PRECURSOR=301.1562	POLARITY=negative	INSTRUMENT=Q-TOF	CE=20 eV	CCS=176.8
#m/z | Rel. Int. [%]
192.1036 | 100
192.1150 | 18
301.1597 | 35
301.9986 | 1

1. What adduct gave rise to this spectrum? [M-H]-
2. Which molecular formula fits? C17H22N2O3
3. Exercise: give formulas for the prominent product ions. 192.1150 C12H16O2-, 192.1036 C11H14NO2-
4. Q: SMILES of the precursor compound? O=C(NC(C1CC1)C1CC1)C1CC(=O)N(Cc2ccco2)C1
